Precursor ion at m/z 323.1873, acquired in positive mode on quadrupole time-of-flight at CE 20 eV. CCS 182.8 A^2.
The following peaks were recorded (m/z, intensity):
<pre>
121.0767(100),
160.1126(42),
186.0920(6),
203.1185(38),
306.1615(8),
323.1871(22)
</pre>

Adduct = [M+H]+
Precursor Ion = C19H23N4O+
Fragments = 306.1615 C19H20N3O+; 203.1185 C12H15N2O+; 186.0920 C12H12NO+; 160.1126 C11H14N+; 121.0767 C7H9N2+
Neutral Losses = H3N (ammonia) to 306.1615
Formula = C19H22N4O
Rdbe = 11
Groups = urea; benzene ring; pyrazole
Smiles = O=C(NC1CCCc2cn[nH]c21)N1CCC=C(c2ccccc2)C1
